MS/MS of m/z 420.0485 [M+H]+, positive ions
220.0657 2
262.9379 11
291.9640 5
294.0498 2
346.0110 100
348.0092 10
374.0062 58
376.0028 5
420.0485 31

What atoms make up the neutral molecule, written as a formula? C16H22BrNO5S. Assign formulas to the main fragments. 374.0062 C14H17BrNO4S+; 346.0110 C13H17BrNO3S+; 291.9640 C9H11BrNO3S+; 262.9379 C8H8BrO3S+. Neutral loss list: C2H6O (ethanol) to 374.0062. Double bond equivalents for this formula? 6. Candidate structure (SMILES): CCOC(=O)C1CCCN(S(=O)(=O)c2ccc(Br)c(OCC)c2)C1. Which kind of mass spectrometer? Bruker timsTOF Pro 2. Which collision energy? 20 eV. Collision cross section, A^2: 187.4.
